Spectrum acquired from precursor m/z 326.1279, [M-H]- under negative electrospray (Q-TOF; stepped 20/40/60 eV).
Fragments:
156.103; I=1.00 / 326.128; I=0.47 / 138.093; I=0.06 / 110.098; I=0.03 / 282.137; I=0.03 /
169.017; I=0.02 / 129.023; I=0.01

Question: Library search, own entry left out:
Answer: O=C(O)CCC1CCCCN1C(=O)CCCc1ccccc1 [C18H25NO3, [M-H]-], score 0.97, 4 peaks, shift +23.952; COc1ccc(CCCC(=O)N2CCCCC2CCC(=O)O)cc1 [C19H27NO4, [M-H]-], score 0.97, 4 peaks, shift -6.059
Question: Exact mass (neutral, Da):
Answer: 327.1350
Question: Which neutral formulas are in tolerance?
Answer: C15H22ClN3O3 (+0.6 ppm), C8H22ClN9OS (-1.5 ppm), C14H27Cl2NO3 (-5.0 ppm), C15H22ClF4N (-7.7 ppm), C13H21ClF3N3O (+8.1 ppm); 42 CHNOPSFCl formulas within 10 ppm
Question: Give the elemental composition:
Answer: C15H22ClN3O3
Question: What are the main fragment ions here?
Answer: 282.137 C14H21ClN3O-; 156.103 C8H14NO2-; 138.093 C8H12NO-; 110.098 C7H12N-
Question: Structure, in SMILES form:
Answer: Cc1nn(CC(=O)N2CCCCC2CCC(=O)O)c(C)c1Cl
